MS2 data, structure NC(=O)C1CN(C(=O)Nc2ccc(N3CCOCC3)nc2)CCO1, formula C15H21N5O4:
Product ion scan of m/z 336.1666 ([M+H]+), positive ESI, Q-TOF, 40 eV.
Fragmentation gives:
strong (>30%): 162.067 [C8H8N3O+] 206.093 [C10H12N3O2+]
medium (5-30%): 86.060 [C4H8NO+]
weak (<5%): 119.024 [C6H3N2O+] 160.050 [C8H6N3O+] 180.114 [C9H14N3O+] 188.083 [C10H10N3O+]
Collision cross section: 181.5
